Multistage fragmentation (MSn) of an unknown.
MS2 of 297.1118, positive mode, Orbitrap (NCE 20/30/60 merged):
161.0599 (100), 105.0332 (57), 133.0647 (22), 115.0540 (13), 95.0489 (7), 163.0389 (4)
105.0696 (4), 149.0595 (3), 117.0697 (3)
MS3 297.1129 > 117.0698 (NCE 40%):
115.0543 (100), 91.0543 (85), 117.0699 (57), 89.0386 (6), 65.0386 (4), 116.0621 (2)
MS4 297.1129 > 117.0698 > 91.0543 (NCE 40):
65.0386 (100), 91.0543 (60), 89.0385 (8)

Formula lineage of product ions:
C18H17O4+ -(C9H8O4)-> C9H9+ -(C2H2)-> C7H7+
Adduct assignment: [M+H]+. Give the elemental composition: C18H16O4. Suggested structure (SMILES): O=C(CCC(=O)c1ccc2c(c1)OCCO2)c1ccccc1. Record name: Dalosirvat.
